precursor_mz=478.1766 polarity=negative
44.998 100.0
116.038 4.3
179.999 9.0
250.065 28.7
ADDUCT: [M+HCOO]-
FORMULA: C20H27N5O4S
SMILES: NC(=O)C1CCN(C(=O)CCn2cnc3cc(S(=O)(=O)N4CCCC4)ccc32)CC1
NAME: 1-{3-[5-(PYRROLIDINE-1-SULFONYL)-1H-1,3-BENZODIAZOL-1-YL]PROPANOYL}PIPERIDINE-4-CARBOXAMIDE
INSTRUMENT: Orbitrap ID-X
COLLISION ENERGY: 60% (normalized)
